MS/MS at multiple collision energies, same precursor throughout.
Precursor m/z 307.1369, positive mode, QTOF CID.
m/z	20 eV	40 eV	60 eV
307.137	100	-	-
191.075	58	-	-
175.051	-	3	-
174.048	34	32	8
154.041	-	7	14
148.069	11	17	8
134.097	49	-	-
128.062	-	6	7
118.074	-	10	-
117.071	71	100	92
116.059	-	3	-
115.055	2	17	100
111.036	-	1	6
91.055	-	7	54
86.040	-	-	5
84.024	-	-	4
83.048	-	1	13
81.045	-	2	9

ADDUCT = [M+H]+
FRAGMENTS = 191.075 C6H9F2N4O+; 174.048 C6H6F2N3O+; 154.041 C6H5FN3O+; 148.069 C5H8F2N3+
FORMULA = C15H16F2N4O
SMILES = O=C(Nc1ccn(CC(F)F)n1)NC1Cc2ccccc2C1
